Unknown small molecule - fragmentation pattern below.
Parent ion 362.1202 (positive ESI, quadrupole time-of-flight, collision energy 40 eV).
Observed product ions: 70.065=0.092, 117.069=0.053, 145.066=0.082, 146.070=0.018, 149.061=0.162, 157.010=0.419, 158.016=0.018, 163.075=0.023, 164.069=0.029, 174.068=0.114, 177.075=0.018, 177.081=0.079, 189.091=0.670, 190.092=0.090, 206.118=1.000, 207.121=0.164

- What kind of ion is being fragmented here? [M+H]+
- State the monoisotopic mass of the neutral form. 361.1126
- What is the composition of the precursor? C19H18F2NO4+
- Which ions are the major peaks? 206.118 C12H16NO2+, 189.091 C12H13O2+, 174.068 C11H10O2+, 157.010 C7H3F2O2+, 117.069 C9H9+, 70.065 C4H8N+
- Looking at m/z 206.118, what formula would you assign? C12H16NO2+
- Name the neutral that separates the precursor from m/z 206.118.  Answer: C7H2F2O2
- Neutral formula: C19H17F2NO4
- how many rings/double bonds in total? 11
- Annotated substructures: amide, phenol, benzene ring, aryl fluoride
- Best-matching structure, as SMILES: O=C(NC(c1ccc2c(c1)OCCO2)C1CC1)c1c(O)cc(F)cc1F
